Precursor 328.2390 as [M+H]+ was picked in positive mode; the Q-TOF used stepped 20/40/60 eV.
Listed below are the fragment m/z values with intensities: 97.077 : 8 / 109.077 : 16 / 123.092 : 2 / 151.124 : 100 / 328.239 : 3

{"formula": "C20H29N3O", "smiles": "COc1cccc2c1CCN(Cc1cn(C)nc1C(C)(C)C)CC2"}
